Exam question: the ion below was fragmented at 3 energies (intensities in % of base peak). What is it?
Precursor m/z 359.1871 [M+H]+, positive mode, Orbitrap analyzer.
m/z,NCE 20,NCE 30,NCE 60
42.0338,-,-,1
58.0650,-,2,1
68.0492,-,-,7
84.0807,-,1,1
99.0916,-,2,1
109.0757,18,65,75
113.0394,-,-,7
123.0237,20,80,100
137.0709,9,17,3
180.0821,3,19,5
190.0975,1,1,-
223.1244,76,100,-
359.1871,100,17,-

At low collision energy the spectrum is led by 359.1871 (C19H24FN4O2+); at high energy, 123.0237 (C7H4FO+) takes over.
Question: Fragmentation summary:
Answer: 223.1244 C12H16FN2O+; 180.0821 C10H11FNO+; 137.0709 C7H9N2O+; 123.0237 C7H4FO+; 109.0757 C6H9N2+
Question: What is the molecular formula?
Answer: C19H23FN4O2
Question: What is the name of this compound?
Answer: 2-(3,5-dimethyl-1H-pyrazol-4-yl)-1-[4-(4-fluorobenzoyl)-1,4-diazepan-1-yl]ethan-1-one
Question: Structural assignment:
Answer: Cc1n[nH]c(C)c1CC(=O)N1CCCN(C(=O)c2ccc(F)cc2)CC1
